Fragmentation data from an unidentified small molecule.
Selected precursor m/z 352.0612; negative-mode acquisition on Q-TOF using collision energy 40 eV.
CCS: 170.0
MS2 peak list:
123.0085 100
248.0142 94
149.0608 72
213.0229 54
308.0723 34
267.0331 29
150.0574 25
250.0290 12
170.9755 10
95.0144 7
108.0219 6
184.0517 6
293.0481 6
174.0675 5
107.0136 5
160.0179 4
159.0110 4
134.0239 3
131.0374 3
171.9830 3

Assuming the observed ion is [M-H]-, M is 352.0612 + 1.0073 = 353.0685 Da.
formula_candidates=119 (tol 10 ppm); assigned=C14H15N3O6S; error=+0.9 ppm; rdbe=9
My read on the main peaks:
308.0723 C13H14N3O4S-, loss of carbon dioxide (CO2)
250.0290 C10H8N3O3S-, loss of C4H6O3
248.0142 C10H6N3O3S-, loss of C4H8O3
213.0229 C9H9O4S-, loss of C5H5N3O2
170.9755 C6H3O4S-, loss of C8H11N3O2
160.0179 C4H6N3O2S-, loss of C10H8O4
149.0608 C9H9O2-, loss of C5H5N3O4S
108.0219 C4H2N3O-, loss of C10H12O5S
107.0136 C6H3O2-, loss of C8H11N3O4S
Each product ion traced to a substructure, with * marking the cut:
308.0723 *c1c(NS(=O)(=O)c2cccc3c2OCCCO3)cnn1C
213.0229 *S(=O)(=O)c1cccc2c1OCCCO2
160.0179 *c1c(NS(*)(=O)=O)cnn1C
149.0608 *c1cccc2c1OCCCO2
Confirmed: Cn1ncc(NS(=O)(=O)c2cccc3c2OCCCO3)c1C(=O)O (C14H15N3O6S).
